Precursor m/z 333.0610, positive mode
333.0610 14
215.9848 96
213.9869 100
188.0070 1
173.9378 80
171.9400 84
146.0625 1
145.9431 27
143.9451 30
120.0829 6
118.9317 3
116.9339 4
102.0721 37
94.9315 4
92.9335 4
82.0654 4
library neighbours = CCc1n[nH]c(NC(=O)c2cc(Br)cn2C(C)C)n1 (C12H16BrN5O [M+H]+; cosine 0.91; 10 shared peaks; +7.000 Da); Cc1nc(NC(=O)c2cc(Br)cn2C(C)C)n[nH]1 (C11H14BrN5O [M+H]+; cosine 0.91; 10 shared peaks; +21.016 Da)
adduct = [M+H]+
formula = C13H18BrFN2O2
precursor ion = C13H19BrFN2O2+
fragments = 120.0829 C5H11FNO+; 102.0721 C5H9FN+; 82.0654 C5H8N+
name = [(2S,4S)-1-[4-bromo-1-(propan-2-yl)-1H-pyrrole-2-carbonyl]-4-fluoropyrrolidin-2-yl]methanol
smiles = CC(C)n1cc(Br)cc1C(=O)N1CC(F)CC1CO
instrument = Bruker timsTOF Pro 2
collision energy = 20/40/60 eV combined
ccs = 169.1
